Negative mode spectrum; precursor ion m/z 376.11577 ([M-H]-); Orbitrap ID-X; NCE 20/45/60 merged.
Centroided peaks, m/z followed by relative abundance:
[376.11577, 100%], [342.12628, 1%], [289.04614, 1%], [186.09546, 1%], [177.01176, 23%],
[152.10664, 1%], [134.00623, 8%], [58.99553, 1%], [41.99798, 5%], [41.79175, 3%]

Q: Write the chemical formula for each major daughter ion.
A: 177.01176 C8H5N2OS-, 134.00623 C7H4NS-, 41.99798 CNO-
Q: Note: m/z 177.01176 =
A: C8H5N2OS-
Q: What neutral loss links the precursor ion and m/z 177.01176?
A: C10H17NOS
Q: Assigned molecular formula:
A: C18H23N3O2S2
Q: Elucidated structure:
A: O=C(NCC1(N2CCOCC2)CCSCC1)c1ccc2ncsc2c1
